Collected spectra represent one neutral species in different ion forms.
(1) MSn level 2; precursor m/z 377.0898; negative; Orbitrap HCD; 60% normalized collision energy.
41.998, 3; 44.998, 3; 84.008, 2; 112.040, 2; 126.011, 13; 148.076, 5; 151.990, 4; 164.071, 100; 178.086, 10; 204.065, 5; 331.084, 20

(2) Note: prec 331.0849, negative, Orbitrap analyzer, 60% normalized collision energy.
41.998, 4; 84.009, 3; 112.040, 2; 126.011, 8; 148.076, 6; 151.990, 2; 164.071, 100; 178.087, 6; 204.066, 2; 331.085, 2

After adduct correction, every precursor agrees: 332.0916 from 377.0898 as [M+HCOO]-; 332.0922 from 331.0849 as [M-H]-.
- Give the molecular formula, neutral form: C17H17ClN2O3
- Major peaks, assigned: from the [M+HCOO]- precursor, 331.084 C17H16ClN2O3-, 204.065 C11H10NO3-, 178.086 C10H12NO2-, 164.071 C9H10NO2-, 126.011 C6H5ClN-
- Structure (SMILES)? O=C(CN1C(=O)C2C3CCC(C3)C2C1=O)Nc1cccc(Cl)c1
